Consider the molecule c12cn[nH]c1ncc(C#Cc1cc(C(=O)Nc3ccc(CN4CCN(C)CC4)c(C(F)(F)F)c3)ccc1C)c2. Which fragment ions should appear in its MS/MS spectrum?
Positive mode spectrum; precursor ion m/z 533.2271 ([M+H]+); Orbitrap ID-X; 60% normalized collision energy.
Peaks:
strong (>30%): 260.0815
medium (5-30%): 101.1073 177.0700 178.0651 203.0730 204.0807 205.0760 231.0790 232.0868 250.0973
weak (<5%): 58.0651 99.0916 176.0621 206.0713 215.0605
